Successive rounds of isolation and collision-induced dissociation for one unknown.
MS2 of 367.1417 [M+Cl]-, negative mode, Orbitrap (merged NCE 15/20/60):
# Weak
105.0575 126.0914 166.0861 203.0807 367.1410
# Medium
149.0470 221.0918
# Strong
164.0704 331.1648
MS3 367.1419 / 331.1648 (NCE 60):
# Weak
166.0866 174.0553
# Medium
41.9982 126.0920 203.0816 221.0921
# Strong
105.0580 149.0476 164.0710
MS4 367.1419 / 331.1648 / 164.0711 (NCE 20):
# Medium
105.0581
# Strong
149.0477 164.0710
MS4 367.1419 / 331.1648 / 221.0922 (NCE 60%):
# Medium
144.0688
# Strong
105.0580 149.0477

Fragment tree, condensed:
C18H24ClN2O4-, minus ClH gives C18H23N2O4-, minus C9H13NO2 gives C9H10NO2-
C18H24ClN2O4-, minus ClH gives C18H23N2O4-, minus C7H10O gives C11H13N2O3-
1. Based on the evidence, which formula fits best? C18H24N2O4
2. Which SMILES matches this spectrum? COC(=O)c1ccc(NC(=O)CNC(=O)C2CCCCC2)c(C)c1
3. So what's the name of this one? Methyl 4-(2-(cyclohexanecarboxamido)acetamido)-3-methylbenzoate
